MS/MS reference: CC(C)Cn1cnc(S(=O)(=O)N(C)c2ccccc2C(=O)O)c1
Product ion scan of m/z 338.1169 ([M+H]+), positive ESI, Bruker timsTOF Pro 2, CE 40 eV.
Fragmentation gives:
104.0505/33%
105.0580/62%
130.9917/10%
132.0453/15%
133.0530/42%
134.0608/30%
151.0635/62%
172.0875/8%
185.0590/19%
187.0545/65%
200.0827/100%
256.1450/7%
